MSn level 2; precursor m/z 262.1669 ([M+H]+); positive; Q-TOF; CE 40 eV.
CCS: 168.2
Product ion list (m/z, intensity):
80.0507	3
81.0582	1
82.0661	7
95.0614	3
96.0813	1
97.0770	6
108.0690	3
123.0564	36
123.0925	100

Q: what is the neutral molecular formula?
C13H19N5O
What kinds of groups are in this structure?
amide; pyrazole
Top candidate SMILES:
Cc1c(C(=O)NC(C)c2cnn(C)c2C)cnn1C
